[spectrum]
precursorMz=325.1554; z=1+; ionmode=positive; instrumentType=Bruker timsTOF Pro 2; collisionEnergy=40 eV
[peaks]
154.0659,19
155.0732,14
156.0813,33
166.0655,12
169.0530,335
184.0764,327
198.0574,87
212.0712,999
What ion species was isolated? [M+H]+
Monoisotopic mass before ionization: 324.1474
Give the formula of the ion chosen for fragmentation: C19H21N2O3+
Peak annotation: 212.0712 C13H10NO2+; 184.0764 C12H10NO+; 169.0530 C11H7NO+
Assignment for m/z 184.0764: C12H10NO+
How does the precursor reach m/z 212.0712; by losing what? C6H11NO
Which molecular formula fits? C19H20N2O3
DBE: 11
Identify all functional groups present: amide; alcohol; methoxy; benzene ring; pyridine; pyrrolidine
Canonical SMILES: COc1ccc(C(=O)N2CC(O)C3(CC3)C2)cc1-c1ccccn1
